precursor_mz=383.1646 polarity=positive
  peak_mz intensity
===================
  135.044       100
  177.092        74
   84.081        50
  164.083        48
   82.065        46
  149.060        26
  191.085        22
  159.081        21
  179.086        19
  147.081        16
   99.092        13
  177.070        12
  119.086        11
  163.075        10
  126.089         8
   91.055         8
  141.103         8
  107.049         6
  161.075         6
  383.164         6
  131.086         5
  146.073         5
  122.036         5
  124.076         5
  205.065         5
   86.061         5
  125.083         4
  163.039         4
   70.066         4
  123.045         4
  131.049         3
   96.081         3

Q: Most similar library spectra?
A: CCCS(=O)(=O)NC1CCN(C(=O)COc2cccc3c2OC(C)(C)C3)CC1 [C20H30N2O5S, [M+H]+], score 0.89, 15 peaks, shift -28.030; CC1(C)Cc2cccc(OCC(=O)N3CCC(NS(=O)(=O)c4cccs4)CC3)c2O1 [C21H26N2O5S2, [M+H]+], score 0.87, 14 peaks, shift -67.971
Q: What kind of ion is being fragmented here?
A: [M+H]+
Q: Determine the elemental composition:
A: C18H26N2O5S
Q: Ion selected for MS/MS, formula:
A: C18H27N2O5S+
Q: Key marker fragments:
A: 91.055 = benzyl/tropylium, 84.081 = tetrahydropyridinium (piperidine type)
Q: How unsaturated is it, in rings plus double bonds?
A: 7
Q: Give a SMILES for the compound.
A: CC1(C)Cc2cccc(OCC(=O)N3CCC(NS(C)(=O)=O)CC3)c2O1
Q: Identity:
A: N-(1-{2-[(2,2-dimethyl-2,3-dihydro-1-benzofuran-7-yl)oxy]acetyl}piperidin-4-yl)methanesulfonamide
Q: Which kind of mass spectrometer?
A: Bruker timsTOF Pro 2
Q: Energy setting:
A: 40 eV
Q: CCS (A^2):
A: 192.2
